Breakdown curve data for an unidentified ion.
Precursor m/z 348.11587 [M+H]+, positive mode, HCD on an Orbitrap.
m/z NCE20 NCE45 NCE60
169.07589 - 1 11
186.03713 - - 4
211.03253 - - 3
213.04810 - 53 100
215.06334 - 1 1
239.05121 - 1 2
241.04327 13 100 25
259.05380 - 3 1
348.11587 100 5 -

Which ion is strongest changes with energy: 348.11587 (C20H18N3OS+) at the low end, 213.04810 (C12H9N2S+) at the high end.
{"fragments": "241.04327 C13H9N2OS+; 213.04810 C12H9N2S+", "formula": "C20H17N3OS", "smiles": "Cc1cccc2cc3c(N)c(C(=O)NCc4ccccc4)sc3nc12"}
